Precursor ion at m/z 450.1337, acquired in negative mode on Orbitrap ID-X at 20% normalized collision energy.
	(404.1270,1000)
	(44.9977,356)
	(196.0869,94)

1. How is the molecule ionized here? [M+HCOO]-
2. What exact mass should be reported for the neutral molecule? 405.1356
3. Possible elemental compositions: C22H20ClN5O (-0.3 ppm), C12H26ClF2N7S2 (+1.8 ppm), C14H18F3N7O4 (-4.3 ppm), C13H28ClN3O7S (+4.6 ppm); 74 CHNOPSFCl formulas within 5 ppm
4. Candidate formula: C22H20ClN5O
5. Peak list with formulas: 404.1270 C22H19ClN5O-
6. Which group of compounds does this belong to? Piperazines
7. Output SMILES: N#Cc1ccc(Cn2cncc2CN2CCN(c3cccc(Cl)c3)C(=O)C2)cc1
